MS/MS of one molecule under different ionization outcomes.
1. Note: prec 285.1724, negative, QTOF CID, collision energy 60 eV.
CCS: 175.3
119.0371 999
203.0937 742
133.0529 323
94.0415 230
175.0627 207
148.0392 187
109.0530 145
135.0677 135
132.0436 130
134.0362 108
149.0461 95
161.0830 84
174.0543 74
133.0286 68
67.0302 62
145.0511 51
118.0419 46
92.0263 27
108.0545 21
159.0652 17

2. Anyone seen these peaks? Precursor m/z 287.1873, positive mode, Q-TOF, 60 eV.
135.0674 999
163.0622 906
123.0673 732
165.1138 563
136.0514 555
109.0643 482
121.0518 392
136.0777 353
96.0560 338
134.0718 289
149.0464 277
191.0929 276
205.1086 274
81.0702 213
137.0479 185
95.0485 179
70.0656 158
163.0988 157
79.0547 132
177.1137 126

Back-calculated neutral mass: 286.1797 from 285.1724 as [M-H]-; 286.1800 from 287.1873 as [M+H]+.
{"formula": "C16H22N4O", "fragments": "from the [M+H]+ precursor, 165.1138 C8H13N4+, 163.0622 C7H7N4O+, 136.0514 C6H6N3O+, 135.0674 C6H7N4+, 123.0673 C5H7N4+", "smiles": "O=C(CC1C=CCCC1)Nc1cncnc1N1CCCC1", "name": "2-(cyclohex-2-en-1-yl)-N-[4-(pyrrolidin-1-yl)pyrimidin-5-yl]acetamide"}
